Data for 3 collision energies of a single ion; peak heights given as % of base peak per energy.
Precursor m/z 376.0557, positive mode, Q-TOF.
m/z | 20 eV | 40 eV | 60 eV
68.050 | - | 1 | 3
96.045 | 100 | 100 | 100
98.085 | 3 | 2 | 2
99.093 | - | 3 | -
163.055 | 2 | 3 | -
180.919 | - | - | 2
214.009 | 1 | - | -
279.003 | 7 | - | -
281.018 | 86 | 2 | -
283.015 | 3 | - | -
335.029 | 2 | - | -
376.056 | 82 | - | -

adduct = [M+H]+
fragments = 281.018 C9H14ClN2O2S2+; 96.045 C5H6NO+
formula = C14H18ClN3O3S2
smiles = Cc1ncc(CN2CCCN(S(=O)(=O)c3ccc(Cl)s3)CC2)o1
